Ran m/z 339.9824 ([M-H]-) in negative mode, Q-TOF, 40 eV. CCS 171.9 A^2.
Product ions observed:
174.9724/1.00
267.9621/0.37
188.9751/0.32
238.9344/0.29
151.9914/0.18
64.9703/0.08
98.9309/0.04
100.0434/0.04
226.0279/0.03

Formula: C11H13Cl2NO5S
Fragments: 267.9621 C8H8Cl2NO3S-, 238.9344 C7H5Cl2O3S-, 174.9724 C7H5Cl2O-, 64.9703 HO2S-
Groups: carboxylic acid, methoxy, sulfonamide, benzene ring, aryl chloride
Smiles: COc1ccc(S(=O)(=O)N(C)C(C)C(=O)O)c(Cl)c1Cl
